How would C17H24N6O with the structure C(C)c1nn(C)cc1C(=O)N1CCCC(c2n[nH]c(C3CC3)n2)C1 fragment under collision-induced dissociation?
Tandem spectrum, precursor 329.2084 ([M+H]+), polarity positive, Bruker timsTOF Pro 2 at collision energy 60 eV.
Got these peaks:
68.049 0.041 [C4H6N+], 80.049 0.026 [C5H6N+], 82.028 0.089 [C4H4NO+], 82.065 0.053 [C5H8N+], 83.060 0.044 [C4H7N2+]
84.044 0.025 [C4H6NO+], 92.049 0.084 [C6H6N+], 94.053 0.063 [C5H6N2+], 96.044 0.032 [C5H6NO+], 109.076 0.297 [C6H9N2+]
119.060 0.028 [C7H7N2+], 122.048 0.120, 137.071 1.000 [C7H9N2O+]
